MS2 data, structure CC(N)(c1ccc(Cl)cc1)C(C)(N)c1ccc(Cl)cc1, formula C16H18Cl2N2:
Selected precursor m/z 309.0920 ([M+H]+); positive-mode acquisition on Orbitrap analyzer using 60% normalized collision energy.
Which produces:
# abundant
125.015 [C7H6Cl+],130.065,140.026 [C7H7ClN+],144.080 [C10H10N+],145.088 [C10H11N+],153.046,225.047,276.034 [C15H12Cl2N+],277.042 [C15H13Cl2N+]
# less abundant
113.015 [C6H6Cl+],205.101,242.073 [C15H13ClN+]
